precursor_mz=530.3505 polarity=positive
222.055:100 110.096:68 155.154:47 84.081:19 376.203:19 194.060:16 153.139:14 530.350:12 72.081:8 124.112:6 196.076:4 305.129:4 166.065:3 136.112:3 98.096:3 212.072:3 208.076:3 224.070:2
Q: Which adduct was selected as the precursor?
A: [M+H]+
Q: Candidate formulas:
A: C28H52Cl2F3N (+0.6 ppm), C29H44FN5O3 (+0.8 ppm), C26H45F2N5O4 (-1.4 ppm), C32H43N5O2 (+2.9 ppm); 54 CHNOPSFCl formulas within 5 ppm
Q: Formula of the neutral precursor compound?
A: C32H43N5O2
Q: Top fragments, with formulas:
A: 376.203 C23H26N3O2+, 222.055 C14H8NO2+, 194.060 C13H8NO+, 155.154 C9H19N2+, 153.139 C9H17N2+, 110.096 C7H12N+, 84.081 C5H10N+, 72.081 C4H10N+
Q: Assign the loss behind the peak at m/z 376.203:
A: C9H18N2
Q: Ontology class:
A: Benzoyl derivatives
Q: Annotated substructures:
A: amide, tertiary amine, aniline nitrogen, benzene ring, piperidine, pyrrolidine
Q: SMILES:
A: O=C(c1ccc(C(=O)N2CCC(N3CCCC3)CC2)c(Nc2ccccc2)c1)N1CCC(N2CCCC2)CC1
Q: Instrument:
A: Orbitrap ID-X
Q: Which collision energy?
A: stepped or merged NCE 20/45/60
